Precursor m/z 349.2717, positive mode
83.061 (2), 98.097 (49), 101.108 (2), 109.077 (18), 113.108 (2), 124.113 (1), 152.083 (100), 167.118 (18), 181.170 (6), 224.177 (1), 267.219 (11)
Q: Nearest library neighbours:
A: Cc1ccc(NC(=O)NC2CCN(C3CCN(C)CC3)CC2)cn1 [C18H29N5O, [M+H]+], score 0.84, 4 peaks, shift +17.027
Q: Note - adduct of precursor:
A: [M+H]+
Q: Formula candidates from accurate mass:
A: C18H32N6O (+1.9 ppm), C18H40N2S2 (+3.3 ppm), C20H38F2S (-5.2 ppm), C15H36N6OS (-7.8 ppm); 14 CHNOPSFCl formulas within 10 ppm
Q: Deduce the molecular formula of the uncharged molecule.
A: C18H32N6O
Q: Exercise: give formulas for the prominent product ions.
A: 152.083 C7H10N3O+; 109.077 C6H9N2+; 98.097 C6H12N+
Q: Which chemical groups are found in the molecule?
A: tertiary amine, urea, piperidine, piperazine, pyrazole
Q: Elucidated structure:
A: Cc1cnn(CCNC(=O)N2CCC(CN3CCN(C)CC3)CC2)c1
Q: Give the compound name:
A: N-[2-(4-methyl-1H-pyrazol-1-yl)ethyl]-4-[(4-methylpiperazin-1-yl)methyl]piperidine-1-carboxamide
Q: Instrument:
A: Bruker timsTOF Pro 2
Q: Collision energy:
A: 40 eV
Q: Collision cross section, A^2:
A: 179.6
